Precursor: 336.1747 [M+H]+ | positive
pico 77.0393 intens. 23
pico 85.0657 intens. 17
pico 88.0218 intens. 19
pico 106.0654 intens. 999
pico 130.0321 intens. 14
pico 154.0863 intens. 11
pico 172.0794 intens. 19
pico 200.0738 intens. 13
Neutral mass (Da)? 335.1667
State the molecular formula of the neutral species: C17H25N3O2S
What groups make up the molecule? amide; thioether; pyridine
Suggested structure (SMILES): CN(CCc1ccncc1)C(=O)C1CSCN1C(=O)C(C)(C)C
Instrument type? Bruker timsTOF Pro 2
Energy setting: 40 eV
CCS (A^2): 174.9
